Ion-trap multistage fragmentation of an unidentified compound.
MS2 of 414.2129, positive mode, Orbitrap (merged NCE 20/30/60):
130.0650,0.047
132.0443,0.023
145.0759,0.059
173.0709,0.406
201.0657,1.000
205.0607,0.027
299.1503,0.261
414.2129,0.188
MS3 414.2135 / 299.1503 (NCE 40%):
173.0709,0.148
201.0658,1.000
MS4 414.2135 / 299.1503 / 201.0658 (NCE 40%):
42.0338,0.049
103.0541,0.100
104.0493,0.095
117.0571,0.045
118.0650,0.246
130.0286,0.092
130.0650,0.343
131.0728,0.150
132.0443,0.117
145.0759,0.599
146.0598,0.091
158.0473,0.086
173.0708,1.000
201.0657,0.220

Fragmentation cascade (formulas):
C21H28N5O4+, minus C5H9NO2 gives C16H19N4O2+, minus C5H10N2 gives C11H9N2O2+
Adduct: [M+H]+
Formula: C21H27N5O4
Smiles: Cc1c[nH]c(=O)n1-c1ccc(C(=O)N2CCN(CC(=O)N3CCOCC3)CC2)cc1
